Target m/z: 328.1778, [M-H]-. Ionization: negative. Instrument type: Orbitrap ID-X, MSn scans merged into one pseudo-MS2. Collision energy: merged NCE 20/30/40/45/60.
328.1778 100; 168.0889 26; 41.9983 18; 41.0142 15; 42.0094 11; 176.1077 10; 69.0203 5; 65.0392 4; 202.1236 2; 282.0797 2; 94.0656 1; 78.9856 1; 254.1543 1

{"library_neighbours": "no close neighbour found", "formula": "C17H23N5O2", "fragments": "176.1077 C11H14NO-, 168.0889 C6H10N5O-, 69.0203 CHN4-, 65.0392 C5H5-, 41.9983 CNO-", "groups": "amide, alcohol, benzene ring, piperidine", "smiles": "C1CN(C(=O)CC(CC)c2ccccc2)CCC1(O)c1nn[nH]n1"}
